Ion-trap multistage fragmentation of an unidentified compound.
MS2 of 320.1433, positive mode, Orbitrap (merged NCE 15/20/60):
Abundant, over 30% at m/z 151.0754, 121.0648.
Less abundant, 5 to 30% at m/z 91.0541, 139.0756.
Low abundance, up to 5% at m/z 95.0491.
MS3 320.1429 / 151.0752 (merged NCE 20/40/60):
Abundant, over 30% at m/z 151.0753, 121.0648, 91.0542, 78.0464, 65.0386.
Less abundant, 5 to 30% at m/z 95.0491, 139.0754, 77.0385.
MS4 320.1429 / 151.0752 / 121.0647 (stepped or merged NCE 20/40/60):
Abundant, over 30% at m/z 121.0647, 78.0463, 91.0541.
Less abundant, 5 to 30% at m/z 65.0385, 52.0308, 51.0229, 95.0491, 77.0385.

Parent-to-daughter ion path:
C16H22N3O2S+, minus C7H11N3S gives C9H11O2+, minus CH2O gives C8H9O+
ADDUCT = [M+H]+
FORMULA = C16H21N3O2S
SMILES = c1cc(OC)cc(OC)c1CNCCCSc1ncccn1
